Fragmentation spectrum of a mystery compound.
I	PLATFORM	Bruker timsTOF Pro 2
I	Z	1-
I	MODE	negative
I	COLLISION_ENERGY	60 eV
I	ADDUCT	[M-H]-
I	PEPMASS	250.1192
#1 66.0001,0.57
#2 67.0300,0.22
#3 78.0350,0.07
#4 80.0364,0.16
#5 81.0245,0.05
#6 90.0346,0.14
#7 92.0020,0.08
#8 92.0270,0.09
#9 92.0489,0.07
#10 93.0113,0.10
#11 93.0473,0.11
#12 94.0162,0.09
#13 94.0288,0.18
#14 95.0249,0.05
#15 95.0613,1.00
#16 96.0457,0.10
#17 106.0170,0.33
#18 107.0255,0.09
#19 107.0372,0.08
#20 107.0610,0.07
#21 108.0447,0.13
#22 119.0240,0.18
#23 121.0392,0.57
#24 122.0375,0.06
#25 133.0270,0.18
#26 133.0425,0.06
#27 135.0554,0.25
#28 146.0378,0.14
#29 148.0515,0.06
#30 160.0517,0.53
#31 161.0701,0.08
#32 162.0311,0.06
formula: C12H17N3O3
smiles: CCn1cc(C(=O)N(C2CC2)C(C)C(=O)O)cn1
name: 2-[N-cyclopropyl-1-(1-ethyl-1H-pyrazol-4-yl)formamido]propanoic acid
